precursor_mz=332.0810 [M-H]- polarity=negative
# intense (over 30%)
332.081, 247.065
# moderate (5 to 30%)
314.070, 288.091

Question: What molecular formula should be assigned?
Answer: C16H16ClN3O3
Question: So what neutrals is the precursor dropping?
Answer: H2O (water) to 314.070, CO2 (carbon dioxide) to 288.091
Question: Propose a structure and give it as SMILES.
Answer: c1cc(-n2cc(C(=O)N3CCCC3C(=O)O)c(C)n2)ccc1Cl
Question: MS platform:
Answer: Bruker timsTOF Pro 2
Question: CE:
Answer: 20 eV
Question: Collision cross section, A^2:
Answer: 180.4
